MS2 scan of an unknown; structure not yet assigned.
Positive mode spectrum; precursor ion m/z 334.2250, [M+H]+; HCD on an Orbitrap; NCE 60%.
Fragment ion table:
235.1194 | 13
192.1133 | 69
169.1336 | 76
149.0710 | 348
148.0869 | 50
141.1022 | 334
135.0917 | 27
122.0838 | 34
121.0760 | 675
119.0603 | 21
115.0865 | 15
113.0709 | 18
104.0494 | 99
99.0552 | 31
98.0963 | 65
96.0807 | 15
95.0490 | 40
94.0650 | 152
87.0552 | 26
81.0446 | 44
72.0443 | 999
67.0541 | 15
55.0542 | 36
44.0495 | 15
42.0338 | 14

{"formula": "C17H27N5O2", "smiles": "C1CN(C(=O)N(C)C)CC(C)(C)N1C(=O)C1CCn2cncc2C1", "name": "4-{5H,6H,7H,8H-imidazo[1,5-a]pyridine-7-carbonyl}-N,N,3,3-tetramethylpiperazine-1-carboxamide"}
